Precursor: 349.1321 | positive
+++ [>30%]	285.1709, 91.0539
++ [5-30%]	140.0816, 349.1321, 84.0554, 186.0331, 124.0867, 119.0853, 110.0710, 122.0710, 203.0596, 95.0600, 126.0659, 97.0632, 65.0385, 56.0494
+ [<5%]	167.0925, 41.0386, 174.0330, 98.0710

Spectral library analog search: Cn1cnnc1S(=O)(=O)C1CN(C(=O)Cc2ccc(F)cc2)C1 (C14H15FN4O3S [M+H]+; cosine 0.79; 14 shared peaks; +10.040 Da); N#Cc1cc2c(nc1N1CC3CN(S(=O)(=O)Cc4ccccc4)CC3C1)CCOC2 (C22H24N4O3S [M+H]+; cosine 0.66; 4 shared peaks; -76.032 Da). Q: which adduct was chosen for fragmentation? [M+H]+. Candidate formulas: C14H22FN2O5P (-0.6 ppm), C10H23Cl2FN6O2 (+1.3 ppm), C16H20N4O3S (-2.3 ppm), C10H19F3N4O6 (-2.4 ppm); 44 CHNOPSFCl formulas within 5 ppm. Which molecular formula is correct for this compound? C16H20N4O3S. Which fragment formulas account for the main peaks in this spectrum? 203.0596 C6H11N4O2S+; 186.0331 C6H8N3O2S+; 119.0853 C9H11+; 91.0539 C7H7+; 84.0554 C3H6N3+. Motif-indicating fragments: 91.0539 = benzyl/tropylium. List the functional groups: amide, sulfone, benzene ring. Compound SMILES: CCC(C(=O)N1CC(S(=O)(=O)c2nncn2C)C1)c1ccccc1. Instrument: Orbitrap ID-X, MSn scans merged into one pseudo-MS2. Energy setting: stepped or merged NCE 15/20/40/60.
